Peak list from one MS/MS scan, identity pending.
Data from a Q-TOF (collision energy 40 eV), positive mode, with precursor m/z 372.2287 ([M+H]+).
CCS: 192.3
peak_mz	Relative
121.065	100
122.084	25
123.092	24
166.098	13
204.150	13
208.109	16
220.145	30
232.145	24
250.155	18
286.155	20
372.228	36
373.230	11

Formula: C21H29N3O3
Smiles: COc1ccc(CN(C(=O)c2ccnc(N(C)C)c2)C(CO)C(C)C)cc1
Name: 2-(dimethylamino)-N-[(2S)-1-hydroxy-3-methylbutan-2-yl]-N-[(4-methoxyphenyl)methyl]pyridine-4-carboxamide
